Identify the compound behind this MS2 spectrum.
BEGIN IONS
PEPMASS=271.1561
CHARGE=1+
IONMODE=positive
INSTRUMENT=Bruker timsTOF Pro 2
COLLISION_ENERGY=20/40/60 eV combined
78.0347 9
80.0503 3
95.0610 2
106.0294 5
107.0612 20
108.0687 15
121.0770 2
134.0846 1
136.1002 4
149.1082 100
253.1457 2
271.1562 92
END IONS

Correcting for [M+H]+, the parent compound comes out at 271.1561 - 1.0073 = 270.1488 Da.
A 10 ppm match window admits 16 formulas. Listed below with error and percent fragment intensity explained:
C12H19FN4O2 -1.4 ppm, 99%
C15H18N4O +2.8 ppm, 100%
C13H23N2O2P -3.3 ppm, 99%
best_formula=C15H18N4O ppm_error=+2.8 rdbe=9
Explained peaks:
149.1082 C9H13N2+, loss of C6H6N2O
108.0687 C6H8N2+, loss of C9H11N2O
107.0612 C6H7N2+, loss of C9H12N2O
106.0294 C6H4NO+, loss of C9H15N3
78.0347 C5H4N+, loss of C10H15N3O
Substructure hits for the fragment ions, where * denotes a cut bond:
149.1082 *CCc1cn2c(n1)CCCC2
106.0294 *C(=O)c1cccnc1
78.0347 *c1cccnc1
Result: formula C15H18N4O, SMILES c1ccncc1C(=O)NCCc1cn2c(n1)CCCC2
